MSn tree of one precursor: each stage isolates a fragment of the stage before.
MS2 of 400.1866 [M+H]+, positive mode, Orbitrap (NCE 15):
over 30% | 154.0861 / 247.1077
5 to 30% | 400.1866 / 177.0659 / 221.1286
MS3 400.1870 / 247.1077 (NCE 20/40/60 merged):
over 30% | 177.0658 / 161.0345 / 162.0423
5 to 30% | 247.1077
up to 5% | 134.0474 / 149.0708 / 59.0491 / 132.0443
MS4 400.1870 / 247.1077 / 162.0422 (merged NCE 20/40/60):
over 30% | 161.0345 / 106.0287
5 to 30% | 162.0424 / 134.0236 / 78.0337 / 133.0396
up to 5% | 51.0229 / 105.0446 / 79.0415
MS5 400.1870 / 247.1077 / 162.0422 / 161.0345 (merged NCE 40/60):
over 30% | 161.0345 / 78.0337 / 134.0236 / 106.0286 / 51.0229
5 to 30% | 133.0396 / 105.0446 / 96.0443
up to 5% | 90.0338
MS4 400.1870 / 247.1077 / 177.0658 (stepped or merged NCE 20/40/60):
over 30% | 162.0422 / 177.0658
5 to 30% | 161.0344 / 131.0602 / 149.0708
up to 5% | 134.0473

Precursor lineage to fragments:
C21H26N3O5+, minus C8H11NO2 gives C13H15N2O3+, minus C5H9O gives C8H6N2O2+, minus H gives C8H5N2O2+
C21H26N3O5+, minus C8H11NO2 gives C13H15N2O3+, minus C4H6O gives C9H9N2O2+
1. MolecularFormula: C21H25N3O5
2. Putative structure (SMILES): COc1cccc(NC(=O)Nc2ccc3c(c2)N(C)C(=O)C(C)(C)CO3)c1OC
